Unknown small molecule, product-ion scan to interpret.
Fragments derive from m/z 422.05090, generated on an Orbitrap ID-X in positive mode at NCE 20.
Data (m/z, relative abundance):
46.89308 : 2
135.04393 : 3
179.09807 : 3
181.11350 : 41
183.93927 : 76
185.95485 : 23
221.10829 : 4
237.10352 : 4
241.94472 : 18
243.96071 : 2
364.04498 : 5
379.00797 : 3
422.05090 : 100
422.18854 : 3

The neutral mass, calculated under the [M+H]+ assumption, is 422.05090 - 1.0073 = 421.0436 Da.
The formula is C18H17BrFN3O3 (-0.3 ppm, RDBE 11).
Explaining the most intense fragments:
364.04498 C16H16BrFN3O+, loss of C2H2O2
241.94472 C8H5BrNO3+, loss of C10H13FN2
185.95485 C6H5BrNO+, loss of C12H13FN2O2
183.93927 C6H3BrNO+, loss of C12H15FN2O2
181.11350 C10H14FN2+, loss of C8H4BrNO3
Candidate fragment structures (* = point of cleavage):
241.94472 *C(=O)COC(=O)c1cncc(Br)c1
185.95485 *C(=O)c1cncc(Br)c1
183.93927 *C(=O)c1cncc(Br)c1
181.11350 *N1CCN(c2ccc(F)cc2)CC1
Answer: 2-[4-(4-fluorophenyl)piperazin-1-yl]-2-oxoethyl 5-bromopyridine-3-carboxylate; C18H17BrFN3O3; O=C(OCC(=O)N1CCN(c2ccc(F)cc2)CC1)c1cncc(Br)c1
